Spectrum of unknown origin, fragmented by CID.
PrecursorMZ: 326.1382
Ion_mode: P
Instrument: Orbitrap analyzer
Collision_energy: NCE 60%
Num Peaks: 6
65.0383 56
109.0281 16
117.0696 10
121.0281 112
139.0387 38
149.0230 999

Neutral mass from [M+H]+: 326.1382 - 1.0073 = 325.1309 Da.
Considering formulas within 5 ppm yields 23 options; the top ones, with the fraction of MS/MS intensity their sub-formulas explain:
C14H20ClN5O2 +1.1 ppm, 100%
C19H19NO4 -1.5 ppm, 100%
C13H20N5O3P +1.7 ppm, 100%
C12H16FN7O3 +3.3 ppm, 100%
Candidate C19H19NO4 preferred (-1.5 ppm, RDBE 11); candidates such as C14H20ClN5O2 achieve the same coverage only with more heteroatom kinds.
Fragment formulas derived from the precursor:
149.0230 C8H5O3+, loss of C11H15NO
121.0281 C7H5O2+, loss of C12H15NO2
65.0383 C5H5+, loss of C14H15NO4
Structure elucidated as c1(C(=O)N(C)CC2Cc3ccccc3CO2)ccc2c(c1)OCO2; its formula is C19H19NO4.
